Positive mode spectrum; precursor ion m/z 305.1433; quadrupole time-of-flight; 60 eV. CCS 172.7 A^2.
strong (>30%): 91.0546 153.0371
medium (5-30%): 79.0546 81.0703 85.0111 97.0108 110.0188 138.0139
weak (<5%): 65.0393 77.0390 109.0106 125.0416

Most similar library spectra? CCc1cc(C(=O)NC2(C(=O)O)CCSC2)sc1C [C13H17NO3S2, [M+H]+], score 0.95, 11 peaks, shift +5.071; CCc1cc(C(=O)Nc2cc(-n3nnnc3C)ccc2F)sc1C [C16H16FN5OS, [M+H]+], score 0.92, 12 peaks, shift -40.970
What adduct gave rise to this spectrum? [M+H]+
Formula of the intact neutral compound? C15H20N4OS
Give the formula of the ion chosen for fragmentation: C15H21N4OS+
Identify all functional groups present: amide, piperidine, thiophene
Inferred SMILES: CCc1cc(C(=O)N2CCCC(n3cncn3)C2)sc1C
Known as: 1-(4-ethyl-5-methylthiophene-2-carbonyl)-3-(1H-1,2,4-triazol-1-yl)piperidine
